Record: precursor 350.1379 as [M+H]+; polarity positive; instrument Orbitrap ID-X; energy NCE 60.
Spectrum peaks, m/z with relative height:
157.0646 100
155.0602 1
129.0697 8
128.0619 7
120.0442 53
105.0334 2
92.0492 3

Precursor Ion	C21H20NO4+
Formula	C21H19NO4
Rdbe	13
Smiles	c1(-c2ccccc2)ccc(CCC(=O)Nc2ccccc2C(=O)OC)o1
